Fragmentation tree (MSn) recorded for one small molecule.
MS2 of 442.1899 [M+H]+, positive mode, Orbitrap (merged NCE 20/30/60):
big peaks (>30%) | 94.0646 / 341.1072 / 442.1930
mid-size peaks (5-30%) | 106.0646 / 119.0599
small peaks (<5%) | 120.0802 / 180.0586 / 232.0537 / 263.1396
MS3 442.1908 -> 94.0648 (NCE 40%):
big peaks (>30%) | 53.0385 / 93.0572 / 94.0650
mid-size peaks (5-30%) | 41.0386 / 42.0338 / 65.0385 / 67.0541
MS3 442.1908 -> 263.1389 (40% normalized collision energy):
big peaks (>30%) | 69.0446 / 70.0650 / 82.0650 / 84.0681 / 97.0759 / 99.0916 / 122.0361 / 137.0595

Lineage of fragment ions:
C22H28N5O3S+ -(C16H20N4O3S)-> C6H8N+
1. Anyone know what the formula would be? C22H27N5O3S
2. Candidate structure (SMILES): COc1ccc(-n2c(Cc3cccn3C)nnc2SCC(=O)NCC2CCCO2)cc1
